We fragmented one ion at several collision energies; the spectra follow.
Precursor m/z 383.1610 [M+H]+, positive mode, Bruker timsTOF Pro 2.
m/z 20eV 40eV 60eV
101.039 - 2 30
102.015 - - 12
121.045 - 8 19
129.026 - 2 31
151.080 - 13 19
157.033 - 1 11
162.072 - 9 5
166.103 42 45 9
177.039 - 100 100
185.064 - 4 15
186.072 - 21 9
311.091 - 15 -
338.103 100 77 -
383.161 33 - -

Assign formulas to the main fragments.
338.103 C15H12F4N5+; 185.064 C7H7F2N4+; 166.103 C10H13FN+; 121.045 C8H6F+; 101.039 C8H5+
Formula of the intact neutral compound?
C17H18F4N6
Report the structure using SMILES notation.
Cc1cc(NCC(c2ccc(F)cc2)N(C)C)n2nc(C(F)(F)F)nc2n1
